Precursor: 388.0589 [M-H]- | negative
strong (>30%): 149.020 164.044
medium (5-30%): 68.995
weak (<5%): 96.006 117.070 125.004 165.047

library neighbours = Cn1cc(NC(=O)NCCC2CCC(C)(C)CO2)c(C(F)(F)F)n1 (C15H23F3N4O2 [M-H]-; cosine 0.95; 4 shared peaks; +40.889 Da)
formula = C15H14F3N3O4S
precursor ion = C15H13F3N3O4S-
smiles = Cn1cc(NS(=O)(=O)c2cc(C(=O)O)cc3c2CCC3)c(C(F)(F)F)n1
instrument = Bruker timsTOF Pro 2
collision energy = 60 eV
ccs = 179.8
